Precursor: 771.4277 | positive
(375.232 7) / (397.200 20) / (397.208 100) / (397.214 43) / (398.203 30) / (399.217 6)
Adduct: [2M+Na]+
Neutral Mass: 374.2206
Formula: C21H30N2O4
Instrument: Bruker timsTOF Pro 2
Collision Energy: 20 eV
Ccs: 290.2
